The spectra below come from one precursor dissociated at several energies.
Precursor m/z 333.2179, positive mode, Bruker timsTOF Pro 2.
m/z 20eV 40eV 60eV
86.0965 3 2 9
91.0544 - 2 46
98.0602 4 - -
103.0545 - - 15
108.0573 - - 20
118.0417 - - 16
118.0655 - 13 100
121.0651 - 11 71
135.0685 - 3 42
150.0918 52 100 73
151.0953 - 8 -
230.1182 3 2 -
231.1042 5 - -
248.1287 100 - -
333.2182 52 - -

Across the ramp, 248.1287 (C14H18NO3+) is the base peak at the low end and 118.0655 (C8H8N+) at the high end.
Adduct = [M+H]+
Fragments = 248.1287 C14H18NO3+; 150.0918 C9H12NO+; 135.0685 C8H9NO+; 121.0651 C8H9O+; 118.0655 C8H8N+; 118.0417 C8H6O+; 108.0573 C7H8O+; 103.0545 C8H7+
Formula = C19H28N2O3
Name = 1-hydroxy-N-[2-(2-methoxyphenyl)-2-(piperidin-1-yl)ethyl]cyclobutane-1-carboxamide
Smiles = COc1ccccc1C(CNC(=O)C1(O)CCC1)N1CCCCC1
